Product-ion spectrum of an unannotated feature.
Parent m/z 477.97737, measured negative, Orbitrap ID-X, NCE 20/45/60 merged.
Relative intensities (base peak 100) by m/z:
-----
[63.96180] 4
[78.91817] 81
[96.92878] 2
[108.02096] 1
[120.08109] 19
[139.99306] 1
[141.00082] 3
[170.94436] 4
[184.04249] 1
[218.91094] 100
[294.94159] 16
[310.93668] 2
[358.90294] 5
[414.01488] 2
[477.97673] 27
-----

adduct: [M-H]-
formula: C20H18BrNO4S2
groups: aniline nitrogen; sulfonamide; benzene ring; aryl bromide
smiles: c1cc(Br)ccc1S(=O)(=O)c1cccc(S(=O)(=O)Nc2ccc(C)cc2C)c1
